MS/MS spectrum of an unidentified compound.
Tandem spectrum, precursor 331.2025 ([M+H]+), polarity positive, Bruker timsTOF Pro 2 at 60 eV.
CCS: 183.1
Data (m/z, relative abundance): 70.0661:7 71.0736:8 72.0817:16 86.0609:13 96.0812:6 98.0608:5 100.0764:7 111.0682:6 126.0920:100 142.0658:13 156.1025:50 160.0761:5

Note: [M+H]+ assumed; M = 331.2025 - 1.0073 = 330.1952 Da.
Considering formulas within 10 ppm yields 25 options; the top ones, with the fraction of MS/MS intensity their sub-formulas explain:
C12H26N8OS +0.6 ppm, 92%
C16H27FN2O4 -0.8 ppm, 92%
C19H26N2O3 +2.7 ppm, 100%
C14H27ClN6O +5.3 ppm, 92%
C13H27N6O2P +5.8 ppm, 92%
The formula C19H26N2O3 best accounts for the observed fragments, at +2.7 ppm and RDBE 8.
Major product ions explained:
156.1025 C8H14NO2+, loss of C11H13NO
142.0658 C10H8N+, loss of C9H19NO3
126.0920 C7H12NO+, loss of C12H15NO2
86.0609 C4H8NO+, loss of C15H19NO2
72.0817 C4H10N+, loss of C15H17NO3
71.0736 C4H9N+, loss of C15H18NO3
70.0661 C4H8N+, loss of C15H19NO3
Proposed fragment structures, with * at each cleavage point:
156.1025 *CN1CCOC2(CCOC2)C1
Final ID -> O=C(CCN1CCOC2(CCOC2)C1)N1CCc2ccccc2C1 | C19H26N2O3
